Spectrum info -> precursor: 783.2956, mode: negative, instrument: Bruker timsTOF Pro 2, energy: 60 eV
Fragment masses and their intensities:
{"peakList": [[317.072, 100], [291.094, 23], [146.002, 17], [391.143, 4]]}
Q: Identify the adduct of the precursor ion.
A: [2M-H]-
Q: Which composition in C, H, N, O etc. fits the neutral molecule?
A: C18H24N4O4S
Q: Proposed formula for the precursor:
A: C36H47N8O8S2-
Q: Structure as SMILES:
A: CC(C)(C)OC(=O)NCc1ccc2c(c1)CCC2NS(=O)(=O)c1cn[nH]c1
Q: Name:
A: tert-butyl N-{[1-(1H-pyrazole-4-sulfonamido)-2,3-dihydro-1H-inden-5-yl]methyl}carbamate
